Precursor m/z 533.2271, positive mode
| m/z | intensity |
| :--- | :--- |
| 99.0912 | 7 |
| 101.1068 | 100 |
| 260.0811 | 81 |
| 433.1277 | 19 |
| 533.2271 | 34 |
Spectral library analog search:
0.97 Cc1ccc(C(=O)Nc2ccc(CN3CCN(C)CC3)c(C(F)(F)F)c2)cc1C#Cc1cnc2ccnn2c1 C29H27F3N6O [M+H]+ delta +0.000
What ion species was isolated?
[M+H]+
Molecular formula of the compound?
C29H27F3N6O
Structure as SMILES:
Cc1ccc(C(=O)Nc2ccc(CN3CCN(C)CC3)c(C(F)(F)F)c2)cc1C#Cc1cnc2[nH]ncc2c1
Which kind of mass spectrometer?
Orbitrap ID-X
Which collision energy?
20% (normalized)
